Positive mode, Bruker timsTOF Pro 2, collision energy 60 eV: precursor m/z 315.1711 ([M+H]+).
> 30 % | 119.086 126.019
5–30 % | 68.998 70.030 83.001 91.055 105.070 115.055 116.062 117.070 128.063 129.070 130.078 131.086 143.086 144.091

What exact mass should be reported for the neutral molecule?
314.1630
Precursor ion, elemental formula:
C18H23N2O3+
List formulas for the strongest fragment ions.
143.086 C11H11+; 128.063 C10H8+; 126.019 C5H4NO3+; 119.086 C9H11+; 91.055 C7H7+
Give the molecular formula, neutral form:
C18H22N2O3
Which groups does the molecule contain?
amide; methoxy; benzene ring; piperidine
Structure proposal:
COc1cc(C(=O)N2CCC(c3cc(C)ccc3C)CC2)on1
